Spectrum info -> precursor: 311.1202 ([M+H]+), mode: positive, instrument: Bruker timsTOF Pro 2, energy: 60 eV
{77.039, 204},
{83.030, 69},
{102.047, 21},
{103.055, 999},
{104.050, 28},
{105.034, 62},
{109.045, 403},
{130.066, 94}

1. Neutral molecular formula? C18H15FN2O2
2. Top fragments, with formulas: 109.045 C7H6F+; 103.055 C8H7+
3. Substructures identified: amide, benzene ring, aryl fluoride
4. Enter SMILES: O=C(Cc1ccccc1F)NCc1coc(-c2ccccc2)n1
